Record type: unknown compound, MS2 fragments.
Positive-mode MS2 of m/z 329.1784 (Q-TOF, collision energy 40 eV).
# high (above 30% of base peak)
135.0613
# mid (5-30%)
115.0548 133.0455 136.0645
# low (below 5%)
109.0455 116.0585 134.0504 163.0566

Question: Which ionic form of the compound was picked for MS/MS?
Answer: [M+H]+
Question: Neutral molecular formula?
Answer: C18H21FN4O
Question: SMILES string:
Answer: O=C(N1CCCC(Cn2cncn2)C1)C1(c2cccc(F)c2)CC1
Question: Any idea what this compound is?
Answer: 1-[1-(3-fluorophenyl)cyclopropanecarbonyl]-3-[(1H-1,2,4-triazol-1-yl)methyl]piperidine
